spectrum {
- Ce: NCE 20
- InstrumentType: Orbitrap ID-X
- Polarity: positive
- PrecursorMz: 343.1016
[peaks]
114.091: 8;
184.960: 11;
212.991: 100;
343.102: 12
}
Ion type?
[M+H]+
Molecular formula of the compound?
C15H23BrN2O2
Major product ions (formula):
212.991 C9H10BrO+; 184.960 C7H6BrO+; 114.091 C6H12NO+
Predicted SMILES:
CCOc1ccc(CNCCN2CCOCC2)cc1Br
